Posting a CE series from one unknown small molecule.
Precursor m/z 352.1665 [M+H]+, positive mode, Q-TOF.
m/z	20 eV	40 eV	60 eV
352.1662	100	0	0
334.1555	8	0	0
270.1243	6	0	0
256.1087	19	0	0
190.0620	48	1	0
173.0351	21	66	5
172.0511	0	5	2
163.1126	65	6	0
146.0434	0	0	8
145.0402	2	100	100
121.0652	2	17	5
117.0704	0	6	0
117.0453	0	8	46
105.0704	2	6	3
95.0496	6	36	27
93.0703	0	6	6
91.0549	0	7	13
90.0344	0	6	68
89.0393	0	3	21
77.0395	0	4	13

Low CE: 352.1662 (C20H22N3O3+) most intense. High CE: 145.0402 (C8H5N2O+) most intense.
fragments: 256.1087 C14H14N3O2+; 190.0620 C9H8N3O2+; 173.0351 C9H5N2O2+; 163.1126 C11H15O+; 145.0402 C8H5N2O+; 121.0652 C8H9O+; 117.0453 C7H5N2+; 95.0496 C6H7O+
formula: C20H21N3O3
name: 3-[2-(5-methylfuran-2-yl)azepane-1-carbonyl]-1,4-dihydrocinnolin-4-one
smiles: c1cccc2[nH]nc(C(=O)N3CCCCCC3c3ccc(C)o3)c(=O)c12
